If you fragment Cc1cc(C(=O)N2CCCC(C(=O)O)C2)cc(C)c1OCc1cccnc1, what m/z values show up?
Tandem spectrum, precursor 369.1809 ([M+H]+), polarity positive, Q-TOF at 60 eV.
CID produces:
|peak_mz|Relative|
|---|---|
|91.055|8|
|92.050|100|
|93.057|39|
|120.057|9|
|147.045|4|
|168.081|3|
|169.088|3|
|184.113|7|
